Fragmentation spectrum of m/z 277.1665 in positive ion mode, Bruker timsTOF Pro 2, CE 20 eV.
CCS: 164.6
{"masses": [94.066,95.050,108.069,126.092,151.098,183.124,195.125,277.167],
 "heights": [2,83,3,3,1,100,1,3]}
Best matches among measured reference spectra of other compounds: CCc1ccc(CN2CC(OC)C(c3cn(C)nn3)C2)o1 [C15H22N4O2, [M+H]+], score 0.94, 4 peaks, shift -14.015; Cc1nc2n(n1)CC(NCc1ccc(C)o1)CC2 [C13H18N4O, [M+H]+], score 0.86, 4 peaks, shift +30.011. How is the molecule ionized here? [M+H]+. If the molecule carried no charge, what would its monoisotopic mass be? 276.1586. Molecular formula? C14H20N4O2. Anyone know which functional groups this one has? methoxy, tertiary amine, pyrrolidine, furan. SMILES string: COC1CN(Cc2ccc(C)o2)CC1c1cn(C)nn1.
